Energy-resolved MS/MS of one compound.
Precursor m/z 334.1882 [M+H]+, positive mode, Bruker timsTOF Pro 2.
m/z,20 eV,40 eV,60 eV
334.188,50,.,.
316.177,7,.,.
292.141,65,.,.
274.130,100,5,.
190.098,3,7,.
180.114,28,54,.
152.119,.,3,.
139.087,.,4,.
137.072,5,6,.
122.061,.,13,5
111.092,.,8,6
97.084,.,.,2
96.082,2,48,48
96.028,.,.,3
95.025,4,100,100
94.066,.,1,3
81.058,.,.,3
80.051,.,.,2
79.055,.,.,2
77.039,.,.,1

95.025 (C4H3N2O+) becomes the base peak at high energy, while 274.130 (C13H16N5O2+) holds that role at low energy.
fragments	292.141 C13H18N5O3+; 274.130 C13H16N5O2+; 180.114 C9H14N3O+; 122.061 C7H8NO+; 96.082 C6H10N+; 95.025 C4H3N2O+
formula	C16H23N5O3
smiles	Cc1noc(CC2(O)CCCN(C(=O)c3ccnn3C(C)C)C2)n1
